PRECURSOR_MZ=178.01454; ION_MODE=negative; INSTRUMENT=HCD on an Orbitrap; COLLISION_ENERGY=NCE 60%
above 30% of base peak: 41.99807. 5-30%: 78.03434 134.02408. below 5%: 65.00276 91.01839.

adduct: [M-H]-
neutral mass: 179.0219
precursor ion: C8H4NO4-
fragments: 134.02408 C7H4NO2-; 41.99807 CNO-
neutral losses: CO2 (carbon dioxide) to 134.02408
diagnostic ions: 41.99807 = cyanate
formula: C8H5NO4
rdbe: 7
groups: carboxylic acid; benzene ring
smiles: O=C(O)c1cccc2[nH]c(=O)oc12
